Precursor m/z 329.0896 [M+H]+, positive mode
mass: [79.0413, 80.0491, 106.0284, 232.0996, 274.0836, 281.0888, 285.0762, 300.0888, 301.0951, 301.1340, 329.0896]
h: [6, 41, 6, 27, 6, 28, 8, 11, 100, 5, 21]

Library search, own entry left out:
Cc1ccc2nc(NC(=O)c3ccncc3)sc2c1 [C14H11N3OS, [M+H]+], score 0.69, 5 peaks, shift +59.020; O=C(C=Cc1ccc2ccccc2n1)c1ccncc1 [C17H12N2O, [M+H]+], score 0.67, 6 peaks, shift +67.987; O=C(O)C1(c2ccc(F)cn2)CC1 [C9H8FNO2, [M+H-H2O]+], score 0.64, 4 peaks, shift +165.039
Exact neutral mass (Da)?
328.0823
Formulas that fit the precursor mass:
C18H11F3N2O (-0.1 ppm), C13H17N2O6P (-0.3 ppm), C8H9F5N8O (+1.1 ppm), C10H15F3N4O3S (+1.9 ppm), C14H23Cl2FOS (-2.3 ppm); 39 CHNOPSFCl formulas within 5 ppm
MolecularFormula:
C18H11F3N2O
Present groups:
ketone; benzene ring; pyridine; trifluoromethyl
Structure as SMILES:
O=C(C=Cc1ccc2ccc(C(F)(F)F)cc2n1)c1ccncc1
Instrument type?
Orbitrap ID-X
CE:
NCE 45%
